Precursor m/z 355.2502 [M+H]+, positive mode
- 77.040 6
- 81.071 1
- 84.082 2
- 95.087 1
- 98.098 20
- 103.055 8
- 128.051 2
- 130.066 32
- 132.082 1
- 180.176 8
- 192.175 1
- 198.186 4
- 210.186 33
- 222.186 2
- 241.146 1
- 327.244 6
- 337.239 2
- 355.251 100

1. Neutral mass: 354.2420
2. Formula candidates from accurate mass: C21H30N4O (+2.7 ppm), C21H38S2 (+4.0 ppm), C13H34N6O3S (+4.6 ppm); 21 CHNOPSFCl formulas within 10 ppm
3. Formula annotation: C21H30N4O
4. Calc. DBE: 9
5. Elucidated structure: C(c1cn(-c2ccccc2)nn1)N1CCCCC1C1CC(C)CCC1O
6. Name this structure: 4-methyl-2-{1-[(1-phenyl-1H-1,2,3-triazol-4-yl)methyl]piperidin-2-yl}cyclohexan-1-ol
7. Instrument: Bruker timsTOF Pro 2
8. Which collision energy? 20/40/60 eV combined
9. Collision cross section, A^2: 192.6
